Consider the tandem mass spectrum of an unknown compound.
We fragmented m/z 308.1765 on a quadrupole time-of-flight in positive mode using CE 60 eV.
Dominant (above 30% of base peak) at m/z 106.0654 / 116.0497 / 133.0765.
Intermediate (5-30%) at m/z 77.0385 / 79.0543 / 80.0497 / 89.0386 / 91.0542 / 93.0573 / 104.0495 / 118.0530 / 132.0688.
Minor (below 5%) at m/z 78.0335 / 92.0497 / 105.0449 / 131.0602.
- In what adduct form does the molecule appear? [M+H]+
- What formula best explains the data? C19H21N3O
- Enter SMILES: O=C(c1ccc2c(n1)CNCC2)N1CCC(c2ccccc2)C1
